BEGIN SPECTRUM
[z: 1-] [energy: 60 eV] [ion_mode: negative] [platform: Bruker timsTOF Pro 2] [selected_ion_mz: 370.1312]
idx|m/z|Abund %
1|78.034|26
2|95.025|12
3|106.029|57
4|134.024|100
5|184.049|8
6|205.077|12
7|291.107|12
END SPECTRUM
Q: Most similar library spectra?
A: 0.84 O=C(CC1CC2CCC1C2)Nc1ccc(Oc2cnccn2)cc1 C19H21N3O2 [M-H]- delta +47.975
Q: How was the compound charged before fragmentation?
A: [M-H]-
Q: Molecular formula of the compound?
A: C21H17N5O2
Q: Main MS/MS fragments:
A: 134.024 C7H4NO2-; 106.029 C6H4NO-; 95.025 C4H3N2O-; 78.034 C5H4N-
Q: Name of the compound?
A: 2,3-dimethyl-N-[4-(pyrazin-2-yloxy)phenyl]quinoxaline-6-carboxamide
Q: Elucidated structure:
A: Cc1nc2ccc(C(=O)Nc3ccc(Oc4cnccn4)cc3)cc2nc1C
